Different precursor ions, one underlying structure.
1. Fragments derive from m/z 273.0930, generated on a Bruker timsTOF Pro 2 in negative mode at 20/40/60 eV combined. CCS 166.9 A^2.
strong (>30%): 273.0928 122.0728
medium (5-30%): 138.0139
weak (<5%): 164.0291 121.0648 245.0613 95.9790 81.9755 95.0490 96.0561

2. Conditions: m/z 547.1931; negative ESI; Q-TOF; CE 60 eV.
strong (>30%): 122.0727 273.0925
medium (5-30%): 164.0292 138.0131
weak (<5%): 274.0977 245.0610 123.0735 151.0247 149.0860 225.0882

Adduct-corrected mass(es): 274.1003 from 273.0930 as [M-H]-; 274.1002 from 547.1931 as [2M-H]-.
FORMULA	C12H14N6S
FRAGMENTS	from the [2M-H]- precursor, 273.0925 C12H13N6S-, 245.0610 C10H9N6S-, 164.0292 C7H6N3S-, 138.0131 C5H4N3S-, 122.0727 C6H8N3-
SMILES	Cc1nc(C2CCN(c3snc(C)c3C#N)C2)n[nH]1
